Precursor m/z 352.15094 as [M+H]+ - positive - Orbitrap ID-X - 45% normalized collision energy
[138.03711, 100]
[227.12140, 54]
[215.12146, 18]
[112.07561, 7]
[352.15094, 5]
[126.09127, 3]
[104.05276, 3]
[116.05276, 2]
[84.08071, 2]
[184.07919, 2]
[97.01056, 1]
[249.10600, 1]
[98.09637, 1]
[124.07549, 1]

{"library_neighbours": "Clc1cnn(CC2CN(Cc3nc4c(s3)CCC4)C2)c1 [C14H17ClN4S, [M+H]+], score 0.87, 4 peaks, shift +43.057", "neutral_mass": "351.1439", "formula": "C17H25N3OS2", "fragments": "227.12140 C11H19N2OS+, 215.12146 C10H19N2OS+, 138.03711 C7H8NS+", "smiles": "c12nc(CN3CCCC(C(=O)N4CCSCC4)C3)sc1CCC2", "name": "4-[1-({4H,5H,6H-cyclopenta[d][1,3]thiazol-2-yl}methyl)piperidine-3-carbonyl]thiomorpholine"}
